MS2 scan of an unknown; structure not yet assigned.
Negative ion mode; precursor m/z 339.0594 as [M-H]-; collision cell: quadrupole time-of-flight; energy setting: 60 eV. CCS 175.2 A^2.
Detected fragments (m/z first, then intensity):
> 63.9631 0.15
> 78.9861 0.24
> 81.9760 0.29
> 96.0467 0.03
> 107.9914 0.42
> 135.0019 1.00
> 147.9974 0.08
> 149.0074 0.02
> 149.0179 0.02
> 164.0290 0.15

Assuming [M-H]-, what neutral mass results? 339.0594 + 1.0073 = 340.0667 Da.
10 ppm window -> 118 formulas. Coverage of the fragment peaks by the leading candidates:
C13H16N4O3S2 +0.9 ppm, 100%
C12H18ClFN2O4S +2.0 ppm, 100%
C8H11F3N8O2S -3.2 ppm, 100%
Rather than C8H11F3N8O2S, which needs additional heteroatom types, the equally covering C13H16N4O3S2 is selected (+0.9 ppm, RDBE 8).
Assigned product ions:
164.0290 C7H6N3S-, loss of C6H9NO3S
147.9974 C6H2N3S-, loss of C7H13NO3S
135.0019 C6H3N2S-, loss of C7H12N2O3S
78.9861 CH3O2S-, loss of C12H12N4OS
63.9631 O2S-, loss of C13H15N4OS
Possible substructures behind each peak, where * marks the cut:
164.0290 *N(C)c1ncnc2ccsc12
147.9974 *N(*)c1ncnc2ccsc12
135.0019 *c1ncnc2ccsc12
Match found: C13H16N4O3S2 / CN(CC(=O)NC1CCS(=O)(=O)C1)c1ncnc2ccsc12
This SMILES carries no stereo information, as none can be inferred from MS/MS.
